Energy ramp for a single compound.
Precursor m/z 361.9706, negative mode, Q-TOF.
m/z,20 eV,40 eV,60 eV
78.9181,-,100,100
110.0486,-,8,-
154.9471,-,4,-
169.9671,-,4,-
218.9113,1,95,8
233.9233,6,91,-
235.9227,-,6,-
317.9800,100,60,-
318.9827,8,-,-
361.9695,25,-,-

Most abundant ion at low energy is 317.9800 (C11H13BrNO3S-); at high energy it is 78.9181 (Br-).
1. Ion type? [M-H]-
2. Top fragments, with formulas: 317.9800 C11H13BrNO3S-, 233.9233 C6H5BrNO2S-, 218.9113 C6H4BrO2S-, 78.9181 Br-
3. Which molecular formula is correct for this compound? C12H14BrNO5S
4. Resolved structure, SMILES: COC1(C(=O)O)CCN(S(=O)(=O)c2cccc(Br)c2)C1
